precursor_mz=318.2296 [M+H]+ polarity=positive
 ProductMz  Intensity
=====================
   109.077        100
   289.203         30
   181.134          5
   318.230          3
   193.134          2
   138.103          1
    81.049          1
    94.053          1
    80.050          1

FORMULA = C17H27N5O
FRAGMENTS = 289.203 C16H25N4O+, 181.134 C10H17N2O+, 109.077 C6H9N2+
RDBE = 7
SMILES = Cn1ncc(C)c1CNCC1CCCOC1c1ccnn1CC
NAME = [(1,4-dimethyl-1H-pyrazol-5-yl)methyl]({[(2R,3S)-2-(1-ethyl-1H-pyrazol-5-yl)oxan-3-yl]methyl})amine
INSTRUMENT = Bruker timsTOF Pro 2
COLLISION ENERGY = 20/40/60 eV combined
CCS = 175.1
